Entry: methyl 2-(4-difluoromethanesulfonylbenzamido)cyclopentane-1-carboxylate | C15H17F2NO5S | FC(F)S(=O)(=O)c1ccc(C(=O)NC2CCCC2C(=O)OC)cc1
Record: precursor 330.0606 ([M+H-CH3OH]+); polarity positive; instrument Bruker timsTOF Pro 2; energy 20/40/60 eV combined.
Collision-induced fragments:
moz = [65.0386,67.0543,95.0493,104.0258,218.9930,232.0433,330.0613]
ab = [2,8,100,5,4,2,12]
label = ["C5H5+","C5H7+","C6H7O+","C7H4O+","C8H5F2O3S+","","C14H14F2NO4S+"]
CCS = 174.9
